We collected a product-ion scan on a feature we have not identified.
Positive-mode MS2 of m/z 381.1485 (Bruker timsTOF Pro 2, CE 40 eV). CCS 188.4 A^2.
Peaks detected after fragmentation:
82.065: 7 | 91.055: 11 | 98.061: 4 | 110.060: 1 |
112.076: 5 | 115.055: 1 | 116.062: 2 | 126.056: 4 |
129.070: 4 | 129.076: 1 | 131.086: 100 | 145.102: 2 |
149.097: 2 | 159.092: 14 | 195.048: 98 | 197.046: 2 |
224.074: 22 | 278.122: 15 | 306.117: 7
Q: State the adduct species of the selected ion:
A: [M+H]+
Q: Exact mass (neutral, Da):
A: 380.1406
Q: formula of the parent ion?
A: C18H25N2O5S+
Q: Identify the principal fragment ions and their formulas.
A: 224.074 C11H14NO2S+; 195.048 C10H11O2S+; 131.086 C10H11+
Q: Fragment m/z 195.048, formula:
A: C10H11O2S+
Q: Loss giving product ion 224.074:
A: C7H11NO3
Q: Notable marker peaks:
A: 91.055 = benzyl/tropylium
Q: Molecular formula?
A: C18H24N2O5S
Q: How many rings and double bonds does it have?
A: 8
Q: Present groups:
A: carboxylic acid; amide; sulfonamide; benzene ring; piperidine
Q: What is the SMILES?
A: O=C(O)CNC(=O)C1CCN(S(=O)(=O)c2ccc3c(c2)CCCC3)CC1
Q: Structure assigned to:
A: 2-{[1-(5,6,7,8-tetrahydronaphthalene-2-sulfonyl)piperidin-4-yl]formamido}acetic acid
